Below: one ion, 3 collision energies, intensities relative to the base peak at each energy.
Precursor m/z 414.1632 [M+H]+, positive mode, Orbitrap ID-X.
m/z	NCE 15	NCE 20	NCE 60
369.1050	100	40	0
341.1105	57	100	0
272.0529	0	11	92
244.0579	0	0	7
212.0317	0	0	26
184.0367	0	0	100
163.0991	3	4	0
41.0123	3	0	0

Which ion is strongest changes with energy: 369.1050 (C17H16F3N2O4+) at the low end, 184.0367 (C9H5F3N+) at the high end.
- Give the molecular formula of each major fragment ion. 369.1050 C17H16F3N2O4+; 341.1105 C16H16F3N2O3+; 212.0317 C10H5F3NO+; 184.0367 C9H5F3N+
- What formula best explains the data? C19H22F3N3O4
- SMILES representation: COCCN(CC(=O)N(C)C)C(=O)c1nc(-c2cccc(C(F)(F)F)c2)oc1C
